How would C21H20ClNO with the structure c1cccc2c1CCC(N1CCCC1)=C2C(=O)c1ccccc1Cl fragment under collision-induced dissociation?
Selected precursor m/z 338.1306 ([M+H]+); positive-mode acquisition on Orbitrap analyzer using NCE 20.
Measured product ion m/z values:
large (> 30 %): m/z 338.1305 [C21H21ClNO+]	199.1355 [C14H17N+]
medium (5–30 %): m/z 138.9944 [C7H4ClO+]	253.0776	86.0599
small (≤ 5 %): m/z 198.1278 [C14H16N+]	213.1147 [C14H15NO+]	125.0151 [C7H6Cl+]	98.0963
